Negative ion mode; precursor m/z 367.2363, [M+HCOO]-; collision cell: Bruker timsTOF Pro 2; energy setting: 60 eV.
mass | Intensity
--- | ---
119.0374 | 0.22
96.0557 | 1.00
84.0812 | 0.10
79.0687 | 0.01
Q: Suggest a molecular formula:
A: C17H30N4O2
Q: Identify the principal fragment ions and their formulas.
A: 119.0374 C5H3N4-; 96.0557 C4H6N3-; 84.0812 C5H10N-
Q: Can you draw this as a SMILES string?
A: CC(C)Cn1ccnc1CNC(=O)NC1CC(C)(C)OC1(C)C
